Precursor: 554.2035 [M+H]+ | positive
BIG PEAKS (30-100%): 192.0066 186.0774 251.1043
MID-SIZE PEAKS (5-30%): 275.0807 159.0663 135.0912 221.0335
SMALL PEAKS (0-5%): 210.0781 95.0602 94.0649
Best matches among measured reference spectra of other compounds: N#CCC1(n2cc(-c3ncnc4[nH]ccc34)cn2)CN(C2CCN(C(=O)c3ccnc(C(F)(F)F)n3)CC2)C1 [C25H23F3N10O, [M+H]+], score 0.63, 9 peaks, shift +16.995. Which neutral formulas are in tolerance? C26H23F4N9O (+0.1 ppm), C16H34Cl2F5N7O4 (-1.3 ppm), C29H31NO10 (+2.6 ppm), C23H35ClF6NO3P (+2.7 ppm), C19H37ClN9O2PS2 (+4.4 ppm); 239 CHNOPSFCl formulas within 5 ppm. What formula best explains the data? C26H23F4N9O. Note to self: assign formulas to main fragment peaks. 275.0807 C12H11F4N2O+, 221.0335 C8H5F4N2O+, 192.0066 C7H2F4NO+, 186.0774 C9H8N5+, 159.0663 C8H7N4+, 135.0912 C8H11N2+. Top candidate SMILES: C1N(C2CCN(C(=O)c3ccnc(C(F)(F)F)c3F)CC2)CC1(CC#N)n1cc(-c2ncnc3[nH]ccc23)cn1. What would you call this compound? Itacitinib. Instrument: Orbitrap ID-X. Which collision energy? 60% (normalized).
